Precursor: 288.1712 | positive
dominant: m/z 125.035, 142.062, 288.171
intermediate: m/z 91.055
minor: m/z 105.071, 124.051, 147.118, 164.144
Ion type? [M+H]+. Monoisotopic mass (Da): 287.1634. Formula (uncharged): C16H21N3O2. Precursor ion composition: C16H22N3O2+. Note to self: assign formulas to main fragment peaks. 142.062 C5H8N3O2+, 125.035 C5H5N2O2+, 91.055 C7H7+. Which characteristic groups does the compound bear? amide, benzene ring, pyrazole. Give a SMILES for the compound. C(NC(=O)c1cc(O)n(C)n1)C(C)(C)Cc1ccccc1. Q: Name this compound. N-(2,2-dimethyl-3-phenylpropyl)-5-hydroxy-1-methyl-1H-pyrazole-3-carboxamide. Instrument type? Bruker timsTOF Pro 2. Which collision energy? 20 eV. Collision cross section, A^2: 165.7.
